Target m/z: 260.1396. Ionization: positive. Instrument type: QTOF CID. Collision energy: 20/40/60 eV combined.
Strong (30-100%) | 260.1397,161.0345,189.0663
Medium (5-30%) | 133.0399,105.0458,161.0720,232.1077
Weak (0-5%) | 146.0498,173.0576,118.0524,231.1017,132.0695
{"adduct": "[M+H-CH3OH]+", "formula": "C15H21N3O3", "fragments": "232.1077 C12H14N3O2+, 189.0663 C10H9N2O2+, 161.0720 C9H9N2O+, 161.0345 C8H5N2O2+, 146.0498 C8H6N2O+, 133.0399 C7H5N2O+, 118.0524 C7H6N2+, 105.0458 C6H5N2+", "name": "N,1-diethyl-N-(2-methoxyethyl)-2-oxo-2,3-dihydro-1H-1,3-benzodiazole-5-carboxamide", "smiles": "CCN(CCOC)C(=O)c1ccc2c(c1)[nH]c(=O)n2CC"}
